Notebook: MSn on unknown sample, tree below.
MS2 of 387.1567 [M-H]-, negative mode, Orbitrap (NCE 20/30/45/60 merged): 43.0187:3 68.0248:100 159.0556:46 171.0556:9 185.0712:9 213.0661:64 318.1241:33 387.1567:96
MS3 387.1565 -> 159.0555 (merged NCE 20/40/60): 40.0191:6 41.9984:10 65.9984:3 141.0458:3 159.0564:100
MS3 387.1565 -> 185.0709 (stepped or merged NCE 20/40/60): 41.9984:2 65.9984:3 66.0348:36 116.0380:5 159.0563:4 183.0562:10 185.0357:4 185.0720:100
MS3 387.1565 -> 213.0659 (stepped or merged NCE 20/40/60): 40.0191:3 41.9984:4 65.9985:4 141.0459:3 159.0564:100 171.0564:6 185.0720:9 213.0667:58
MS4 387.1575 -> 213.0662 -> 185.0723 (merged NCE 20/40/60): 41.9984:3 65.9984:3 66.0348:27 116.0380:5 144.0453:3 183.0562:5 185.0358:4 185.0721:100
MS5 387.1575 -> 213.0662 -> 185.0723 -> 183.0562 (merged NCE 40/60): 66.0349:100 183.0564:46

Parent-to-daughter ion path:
C21H19N6O2- -(C12H12N4O)-> C9H7N2O-
C21H19N6O2- -(C10H10N4O)-> C11H9N2O-
C21H19N6O2- -(C9H10N4)-> C12H9N2O2- -(CO)-> C11H9N2O- -(H2)-> C11H7N2O-
1. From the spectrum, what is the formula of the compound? C21H20N6O2
2. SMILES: O=C(CCCc1nc(=O)c2ccccc2[nH]1)Nc1ccc(Cn2cncn2)cc1
